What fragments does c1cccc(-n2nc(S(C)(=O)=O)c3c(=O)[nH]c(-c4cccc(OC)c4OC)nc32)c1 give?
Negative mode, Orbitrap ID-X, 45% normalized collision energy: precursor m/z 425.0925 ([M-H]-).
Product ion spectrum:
65.0141 94
65.9981 80
118.0294 33
134.0242 262
141.0453 999
146.0242 228
184.0509 33
303.0877 171 C17H11N4O2-
313.0720 156 C18H9N4O2-
331.0826 675 C18H11N4O3-
345.0978 34 C19H13N4O3-
381.0650 109 C18H13N4O4S-
393.0651 50 C19H13N4O4S-
395.0442 92 C18H11N4O5S-
409.0601 349 C19H13N4O5S-
425.0913 82 C20H17N4O5S-
